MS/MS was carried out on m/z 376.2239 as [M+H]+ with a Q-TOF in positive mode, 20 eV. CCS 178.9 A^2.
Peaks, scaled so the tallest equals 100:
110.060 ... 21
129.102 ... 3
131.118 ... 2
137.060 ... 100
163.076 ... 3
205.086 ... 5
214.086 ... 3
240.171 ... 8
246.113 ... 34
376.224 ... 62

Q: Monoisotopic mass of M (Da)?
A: 375.2158
Q: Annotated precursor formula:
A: C20H30N3O4+
Q: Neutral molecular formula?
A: C20H29N3O4
Q: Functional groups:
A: alcohol; methoxy; tertiary amine; benzene ring; piperazine
Q: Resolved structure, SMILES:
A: COc1cc(CN2CCN(CCO)CC2)ccc1OCc1c(C)noc1C
